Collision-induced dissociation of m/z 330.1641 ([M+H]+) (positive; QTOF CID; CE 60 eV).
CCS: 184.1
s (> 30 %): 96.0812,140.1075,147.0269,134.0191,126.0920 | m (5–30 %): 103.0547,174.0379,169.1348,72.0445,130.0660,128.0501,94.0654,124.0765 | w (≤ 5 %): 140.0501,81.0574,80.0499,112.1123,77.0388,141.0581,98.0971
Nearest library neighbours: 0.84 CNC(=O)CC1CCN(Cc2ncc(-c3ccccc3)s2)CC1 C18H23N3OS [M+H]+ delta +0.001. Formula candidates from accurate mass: C18H23N3OS (+1.9 ppm), C16H28NO2PS (-3.1 ppm), C8H21F2N9OS (+3.2 ppm), C8H18F3N9O2 (+9.9 ppm); 40 CHNOPSFCl formulas within 10 ppm. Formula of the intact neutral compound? C18H23N3OS. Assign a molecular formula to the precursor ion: C18H24N3OS+. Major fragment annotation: 140.1075 C8H14NO+, 126.0920 C7H12NO+, 96.0812 C6H10N+. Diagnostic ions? 77.0388 = phenyl. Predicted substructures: amide, tertiary amine, benzene ring, piperidine, thiazole. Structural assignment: CN(C)C(=O)C1CCN(Cc2ncc(-c3ccccc3)s2)CC1. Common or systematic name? N,N-dimethyl-1-[(5-phenyl-1,3-thiazol-2-yl)methyl]piperidine-4-carboxamide.
